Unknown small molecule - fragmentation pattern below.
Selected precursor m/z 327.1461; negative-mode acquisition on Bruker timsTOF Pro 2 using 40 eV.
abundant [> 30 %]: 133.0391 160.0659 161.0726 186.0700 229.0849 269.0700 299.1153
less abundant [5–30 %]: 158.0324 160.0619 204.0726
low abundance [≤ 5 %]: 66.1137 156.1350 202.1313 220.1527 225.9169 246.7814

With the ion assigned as [M-H]-, the free molecule has mass 327.1461 + 1.0073 = 328.1534.
My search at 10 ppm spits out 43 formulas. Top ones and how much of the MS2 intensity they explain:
C17H20N4O3 -0.5 ppm, 95%
C11H21N8O2P +2.6 ppm, 82%
C10H17FN10O2 +4.2 ppm, 88%
C15H25N2O4P -5.5 ppm, 86%
C13H16N10O +7.7 ppm, 83%
Best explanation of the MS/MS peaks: C17H20N4O3 (-0.5 ppm, RDBE 10).
Fragment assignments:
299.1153 C15H15N4O3-, loss of ethylene (C2H4)
186.0700 C10H8N3O-, loss of C7H11NO2
161.0726 C9H9N2O-, loss of C8H10N2O2
160.0659 C9H8N2O-, loss of C8H11N2O2
Substructures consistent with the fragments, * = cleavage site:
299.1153 *n1c(=O)[nH]c2cc(C(=O)NC(C)c3c(C)noc3C)ccc21
161.0726 *c1ccc2c(c1)[nH]c(=O)n2CC
160.0659 *c1ccc2c(c1)[nH]c(=O)n2CC
Identified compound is N-[1-(3,5-dimethyl-1,2-oxazol-4-yl)ethyl]-1-ethyl-2-oxo-2,3-dihydro-1H-1,3-benzodiazole-5-carboxamide; C17H20N4O3; CCn1c(=O)[nH]c2cc(C(=O)NC(C)c3c(C)noc3C)ccc21
